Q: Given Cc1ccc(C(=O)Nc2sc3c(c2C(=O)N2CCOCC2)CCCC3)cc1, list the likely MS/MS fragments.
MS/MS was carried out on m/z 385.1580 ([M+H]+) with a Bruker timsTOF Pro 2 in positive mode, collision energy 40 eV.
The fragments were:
STRONG (> 30 %): [119.050 [C8H7O+]; 298.090 [C17H16NO2S+]]
MEDIUM (5–30 %): [88.076 [C4H10NO+]; 91.055 [C7H7+]]
WEAK (≤ 5 %): [300.090]
CCS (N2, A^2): 195.3
